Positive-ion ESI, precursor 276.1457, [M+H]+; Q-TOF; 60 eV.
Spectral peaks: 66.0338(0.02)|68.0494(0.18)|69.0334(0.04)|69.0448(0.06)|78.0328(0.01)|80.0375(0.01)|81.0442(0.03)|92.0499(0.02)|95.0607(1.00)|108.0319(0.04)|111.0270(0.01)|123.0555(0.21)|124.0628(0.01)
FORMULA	C13H17N5O2
SMILES	Cn1nccc1CC(=O)NC1CC(O)C1n1cccn1
